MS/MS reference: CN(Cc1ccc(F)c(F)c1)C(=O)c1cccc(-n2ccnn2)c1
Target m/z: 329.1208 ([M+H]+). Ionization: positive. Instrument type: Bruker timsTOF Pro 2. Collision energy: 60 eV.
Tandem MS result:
127.036 100 C7H5F2+
145.064 82
101.020 16
91.042 15
76.031 15
177.051 12
77.038 10 C6H5+
107.029 10 C7H4F+
89.039 7 C7H5+
107.013 6
116.050 6 C8H6N+
90.047 5
163.039 4
135.044 4
Ion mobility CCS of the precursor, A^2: 178.3
